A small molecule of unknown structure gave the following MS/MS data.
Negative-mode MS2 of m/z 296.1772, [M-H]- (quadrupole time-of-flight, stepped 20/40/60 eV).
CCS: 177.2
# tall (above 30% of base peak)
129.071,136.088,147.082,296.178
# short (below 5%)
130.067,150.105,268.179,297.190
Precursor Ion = C18H22N3O-
Fragments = 147.082 C10H11O-; 136.088 C7H10N3-; 129.071 C10H9-
Formula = C18H23N3O
Smiles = CC(C)c1nccc(NCC2(c3ccccc3)CC(O)C2)n1
